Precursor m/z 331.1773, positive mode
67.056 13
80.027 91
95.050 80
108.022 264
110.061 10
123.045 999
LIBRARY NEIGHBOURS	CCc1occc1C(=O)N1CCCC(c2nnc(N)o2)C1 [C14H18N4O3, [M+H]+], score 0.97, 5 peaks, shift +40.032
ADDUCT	[M+H]+
FORMULA	C17H22N4O3
PRECURSOR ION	C17H23N4O3+
SMILES	CCc1occc1C(=O)N1CCC(c2cc(O)nc(N(C)C)n2)C1
INSTRUMENT	Bruker timsTOF Pro 2
COLLISION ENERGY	60 eV
CCS	175.1
